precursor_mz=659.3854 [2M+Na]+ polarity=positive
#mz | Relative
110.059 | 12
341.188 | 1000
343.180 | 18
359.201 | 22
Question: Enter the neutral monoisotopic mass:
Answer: 318.1977
Question: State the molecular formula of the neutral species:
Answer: C15H30N2O3S
Question: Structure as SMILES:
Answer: C1(NS(=O)(=O)N2CCOCC2)CCC(C(C)(C)CC)CC1
Question: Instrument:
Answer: Bruker timsTOF Pro 2
Question: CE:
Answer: 60 eV
Question: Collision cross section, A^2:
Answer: 270.6
